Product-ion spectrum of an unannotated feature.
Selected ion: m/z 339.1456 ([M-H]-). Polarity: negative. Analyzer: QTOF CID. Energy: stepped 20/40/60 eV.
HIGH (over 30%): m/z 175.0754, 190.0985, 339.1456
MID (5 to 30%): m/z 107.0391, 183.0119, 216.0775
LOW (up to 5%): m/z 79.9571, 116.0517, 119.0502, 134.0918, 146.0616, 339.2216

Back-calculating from [M-H]-, 339.1456 + 1.0073 yields a neutral mass of 340.1529 Da.
Even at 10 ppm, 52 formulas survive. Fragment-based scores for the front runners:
C13H21ClN8O +0.6 ppm, 98%
C18H20N4O3 -2.0 ppm, 98%
C11H20N10OS -4.0 ppm, 99%
C15H21FN4O4 -5.3 ppm, 98%
C14H16N10O +5.9 ppm, 95%
No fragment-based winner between C18H20N4O3 and C11H20N10OS; C18H20N4O3 is assigned (-2.0 ppm, RDBE 11).
Which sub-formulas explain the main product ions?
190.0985 C10H12N3O-, loss of C8H7NO2
146.0616 C9H8NO-, loss of C9H11N3O2
119.0502 C8H7O-, loss of C10H12N4O2
Formula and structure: C18H20N4O3; O=C(Cc1c(C)nc2c(c1C)c(=O)[nH]n2C)Nc1ccc(OC)cc1
